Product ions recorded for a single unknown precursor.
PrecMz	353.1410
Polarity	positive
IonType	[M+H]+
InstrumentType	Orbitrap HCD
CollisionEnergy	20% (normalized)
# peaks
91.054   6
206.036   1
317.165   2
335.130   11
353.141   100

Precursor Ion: C21H22ClN2O+
Neutral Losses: H2O (water) to 335.130
Diagnostic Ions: 91.054 = benzyl/tropylium
Formula: C21H21ClN2O
Smiles: OC1(c2cc3ccccc3nc2Cl)CCN(Cc2ccccc2)CC1
